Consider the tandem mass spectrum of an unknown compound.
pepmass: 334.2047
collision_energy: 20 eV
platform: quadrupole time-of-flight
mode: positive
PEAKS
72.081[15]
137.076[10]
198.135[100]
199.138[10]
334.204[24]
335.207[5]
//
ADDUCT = [M+H]+
FORMULA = C17H24FN5O
SMILES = CN(C)CCn1ccc(NC(=O)NC(C)(C)c2cccc(F)c2)n1
